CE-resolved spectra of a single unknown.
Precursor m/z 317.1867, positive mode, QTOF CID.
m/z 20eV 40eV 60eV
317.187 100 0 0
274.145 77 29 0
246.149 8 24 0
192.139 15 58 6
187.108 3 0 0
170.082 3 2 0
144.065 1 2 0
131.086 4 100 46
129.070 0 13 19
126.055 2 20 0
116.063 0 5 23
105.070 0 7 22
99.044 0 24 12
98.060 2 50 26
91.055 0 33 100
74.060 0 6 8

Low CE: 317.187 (C18H25N2O3+) most intense. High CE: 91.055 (C7H7+) most intense.
{"adduct": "[M+H]+", "fragments": "274.145 C16H20NO3+, 246.149 C15H20NO2+, 192.139 C12H18NO+, 131.086 C10H11+, 129.070 C10H9+, 126.055 C6H8NO2+, 116.063 C9H8+, 105.070 C8H9+", "formula": "C18H24N2O3", "name": "1-methyl-4-[2-(2-phenylethyl)morpholine-4-carbonyl]pyrrolidin-2-one", "smiles": "CN1CC(C(=O)N2CCOC(CCc3ccccc3)C2)CC1=O"}
